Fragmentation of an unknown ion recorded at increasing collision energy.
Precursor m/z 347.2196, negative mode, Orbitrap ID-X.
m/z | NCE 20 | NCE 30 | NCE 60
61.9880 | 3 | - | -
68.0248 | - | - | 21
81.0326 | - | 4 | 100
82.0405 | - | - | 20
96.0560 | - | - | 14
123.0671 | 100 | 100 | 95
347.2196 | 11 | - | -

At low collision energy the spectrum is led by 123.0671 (C5H7N4-); at high energy, 81.0326 (C3H3N3-) takes over.
{"adduct": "[M-H]-", "fragments": "123.0671 C5H7N4-; 96.0560 C4H6N3-; 82.0405 C3H4N3-; 81.0326 C3H3N3-; 68.0248 C2H2N3-", "formula": "C17H28N6O2", "smiles": "C1Cn2cnnc2CN1C(=O)NCC1(N2CCOCC2)CCCCC1"}
